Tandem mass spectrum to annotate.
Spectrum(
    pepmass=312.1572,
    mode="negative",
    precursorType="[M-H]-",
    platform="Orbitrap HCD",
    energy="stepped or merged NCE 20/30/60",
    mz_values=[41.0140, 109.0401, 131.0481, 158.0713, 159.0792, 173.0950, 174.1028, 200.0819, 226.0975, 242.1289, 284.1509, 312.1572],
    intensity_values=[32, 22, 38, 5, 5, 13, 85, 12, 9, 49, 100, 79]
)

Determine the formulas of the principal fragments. 242.1289 C14H16N3O-; 174.1028 C10H12N3-; 131.0481 C7H5N3-
What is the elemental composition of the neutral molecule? C15H19N7O
Functional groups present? amide; benzene ring; imidazole
Annotation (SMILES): CC(C)c1nc2ccc(NC(=O)CCCn3cnnn3)cc2[nH]1
